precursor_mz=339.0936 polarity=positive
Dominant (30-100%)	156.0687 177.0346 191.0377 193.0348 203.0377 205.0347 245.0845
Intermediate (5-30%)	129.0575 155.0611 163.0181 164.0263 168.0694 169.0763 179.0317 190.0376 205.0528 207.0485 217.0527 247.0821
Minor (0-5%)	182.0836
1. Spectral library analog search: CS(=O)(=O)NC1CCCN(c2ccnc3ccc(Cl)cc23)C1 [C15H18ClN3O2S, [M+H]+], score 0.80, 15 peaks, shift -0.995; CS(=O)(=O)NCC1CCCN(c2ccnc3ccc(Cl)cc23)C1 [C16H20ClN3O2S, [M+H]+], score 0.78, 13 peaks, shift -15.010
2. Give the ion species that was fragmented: [M+H]+
3. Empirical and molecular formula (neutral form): C16H19ClN2O2S
4. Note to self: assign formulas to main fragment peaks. 245.0845 C14H14ClN2+, 205.0528 C11H10ClN2+, 203.0377 C11H8ClN2+, 191.0377 C10H8ClN2+, 164.0263 C9H7ClN+, 156.0687 C10H8N2+, 155.0611 C10H7N2+, 129.0575 C9H7N+
5. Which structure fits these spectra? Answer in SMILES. c1(N2CCC(S(=O)(=O)CC)CC2)ccnc2ccc(Cl)cc12
6. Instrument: Bruker timsTOF Pro 2
7. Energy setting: 60 eV
8. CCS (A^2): 174.4
